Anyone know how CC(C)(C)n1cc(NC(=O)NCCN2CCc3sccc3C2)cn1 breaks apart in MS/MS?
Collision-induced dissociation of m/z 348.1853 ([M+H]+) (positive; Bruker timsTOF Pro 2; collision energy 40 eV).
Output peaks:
mz = [73.0766,99.0561,110.0359,153.0782,166.0697,183.0959,209.1406]
intensity = [0.04,0.06,0.03,1.00,0.15,0.05,0.57]
annotation = ["C3H9N2+","C4H7N2O+","C4H4N3O+","C6H9N4O+","C9H12NS+","C9H15N2S+","C10H17N4O+"]
